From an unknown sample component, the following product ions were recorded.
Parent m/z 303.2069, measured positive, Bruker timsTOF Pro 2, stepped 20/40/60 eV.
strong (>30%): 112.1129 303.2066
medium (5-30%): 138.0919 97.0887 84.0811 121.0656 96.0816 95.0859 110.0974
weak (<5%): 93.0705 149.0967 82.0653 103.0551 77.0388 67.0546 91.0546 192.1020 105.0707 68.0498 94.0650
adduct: [M+H-H2O]+
neutral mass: 320.2100
fragments: 138.0919 C8H12NO+, 112.1129 C7H14N+, 97.0887 C6H11N+
formula: C18H28N2O3
groups: alcohol; urea; benzene ring; pyrrolidine
smiles: CCOc1ccccc1CCNC(=O)N1CCCC1C(C)(C)O
